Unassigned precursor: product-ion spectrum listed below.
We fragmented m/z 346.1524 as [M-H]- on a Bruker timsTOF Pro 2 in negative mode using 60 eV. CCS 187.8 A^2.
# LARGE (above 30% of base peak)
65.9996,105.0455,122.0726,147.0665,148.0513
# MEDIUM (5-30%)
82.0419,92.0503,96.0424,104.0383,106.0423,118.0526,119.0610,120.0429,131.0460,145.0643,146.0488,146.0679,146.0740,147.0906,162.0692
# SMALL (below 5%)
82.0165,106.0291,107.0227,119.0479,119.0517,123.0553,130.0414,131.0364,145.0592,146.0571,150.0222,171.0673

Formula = C16H21N5O4
Smiles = c1(C)cc(C)nc(-n2[nH]c(C(=O)NCCC(=O)OCCC)cc2=O)n1
